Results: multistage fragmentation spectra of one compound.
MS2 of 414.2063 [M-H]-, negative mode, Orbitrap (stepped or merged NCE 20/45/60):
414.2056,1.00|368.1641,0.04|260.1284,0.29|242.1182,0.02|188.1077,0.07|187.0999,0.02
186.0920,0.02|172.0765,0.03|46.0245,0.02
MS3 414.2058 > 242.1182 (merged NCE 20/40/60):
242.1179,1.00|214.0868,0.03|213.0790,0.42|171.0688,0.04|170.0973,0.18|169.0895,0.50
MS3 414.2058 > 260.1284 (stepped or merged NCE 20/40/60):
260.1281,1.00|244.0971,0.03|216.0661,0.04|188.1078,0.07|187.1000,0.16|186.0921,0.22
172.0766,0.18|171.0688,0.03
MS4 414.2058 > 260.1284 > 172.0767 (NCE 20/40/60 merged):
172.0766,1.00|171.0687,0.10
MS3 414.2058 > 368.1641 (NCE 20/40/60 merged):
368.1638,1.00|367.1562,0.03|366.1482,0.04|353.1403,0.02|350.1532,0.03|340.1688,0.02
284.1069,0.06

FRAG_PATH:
C27H28NO3- -(C12H12O)-> C15H16NO2-
C27H28NO3- -(C12H10)-> C15H18NO3- -(C4H8O2)-> C11H10NO-
C27H28NO3- -(C2H6O)-> C25H22NO2-
State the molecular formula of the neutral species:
C27H29NO3
Can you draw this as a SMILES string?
CCOC(=O)C1=C(C)NC2=C(C(=O)CC(C)(C)C2)C1c1ccc(-c2ccccc2)cc1
Q: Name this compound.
ITD-1
